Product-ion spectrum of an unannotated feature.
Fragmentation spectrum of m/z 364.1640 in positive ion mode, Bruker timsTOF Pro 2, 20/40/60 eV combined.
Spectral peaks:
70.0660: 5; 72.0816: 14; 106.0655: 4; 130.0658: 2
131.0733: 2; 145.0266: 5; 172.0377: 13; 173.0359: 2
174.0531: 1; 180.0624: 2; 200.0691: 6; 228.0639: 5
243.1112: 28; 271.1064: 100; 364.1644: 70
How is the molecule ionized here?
[M+H]+
Molecular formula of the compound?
C19H20F3N3O
Structure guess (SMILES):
CN(CCc1ccccn1)C1CCN(c2ccc(C(F)(F)F)cc2)C1=O
